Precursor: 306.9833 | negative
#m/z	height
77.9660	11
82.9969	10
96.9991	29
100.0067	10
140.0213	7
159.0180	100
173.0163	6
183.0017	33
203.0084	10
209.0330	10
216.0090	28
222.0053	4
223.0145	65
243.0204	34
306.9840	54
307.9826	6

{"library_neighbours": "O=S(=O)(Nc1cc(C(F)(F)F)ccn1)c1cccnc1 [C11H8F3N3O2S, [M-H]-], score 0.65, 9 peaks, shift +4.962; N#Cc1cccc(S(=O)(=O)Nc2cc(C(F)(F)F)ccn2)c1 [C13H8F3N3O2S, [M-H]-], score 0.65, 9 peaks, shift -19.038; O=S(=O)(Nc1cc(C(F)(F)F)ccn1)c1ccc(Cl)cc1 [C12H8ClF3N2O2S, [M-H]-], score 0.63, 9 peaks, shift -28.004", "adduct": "[M-H]-", "candidate_formulas": "C10H7F3N2O2S2 (+1.5 ppm), C13H7ClFN2O2P (-3.9 ppm), C6H14Cl2N4O2S2 (-9.6 ppm); 77 CHNOPSFCl formulas within 10 ppm", "formula": "C10H7F3N2O2S2", "fragments": "159.0180 C6H2F3N2-, 77.9660 NO2S-", "smiles": "O=S(=O)(Nc1cc(C(F)(F)F)ccn1)c1cccs1", "instrument": "Bruker timsTOF Pro 2", "collision_energy": "40 eV", "ccs": "156.5"}
